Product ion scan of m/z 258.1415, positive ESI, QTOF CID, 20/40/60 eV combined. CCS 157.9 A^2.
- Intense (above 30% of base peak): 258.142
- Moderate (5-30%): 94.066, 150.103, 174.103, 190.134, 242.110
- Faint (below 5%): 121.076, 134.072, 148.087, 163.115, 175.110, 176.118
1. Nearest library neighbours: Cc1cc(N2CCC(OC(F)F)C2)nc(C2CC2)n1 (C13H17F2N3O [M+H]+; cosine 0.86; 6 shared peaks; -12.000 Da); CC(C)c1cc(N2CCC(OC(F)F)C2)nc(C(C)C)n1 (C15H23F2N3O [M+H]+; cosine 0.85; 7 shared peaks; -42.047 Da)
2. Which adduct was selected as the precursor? [M+H]+
3. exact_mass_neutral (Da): 257.1340
4. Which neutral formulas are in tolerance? C12H17F2N3O (+1.0 ppm), C15H16FN3 (+5.4 ppm), C6H20ClN7O2 (-9.6 ppm); 9 CHNOPSFCl formulas within 10 ppm
5. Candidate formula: C12H17F2N3O
6. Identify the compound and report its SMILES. CC(C)c1nccc(N2CCC(OC(F)F)C2)n1
7. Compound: 4-[(3S)-3-(difluoromethoxy)pyrrolidin-1-yl]-2-(propan-2-yl)pyrimidine
